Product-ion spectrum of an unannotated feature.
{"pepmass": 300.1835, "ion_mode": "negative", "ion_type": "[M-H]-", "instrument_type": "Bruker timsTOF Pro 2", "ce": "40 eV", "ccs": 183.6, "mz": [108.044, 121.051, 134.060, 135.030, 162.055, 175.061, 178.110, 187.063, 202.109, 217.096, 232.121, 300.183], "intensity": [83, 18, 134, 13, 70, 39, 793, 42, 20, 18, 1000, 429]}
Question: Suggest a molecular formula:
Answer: C16H23N5O
Question: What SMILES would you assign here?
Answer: C1CN(c2ncc(NC(=O)C3CC4CCCC43)cn2)CCN1
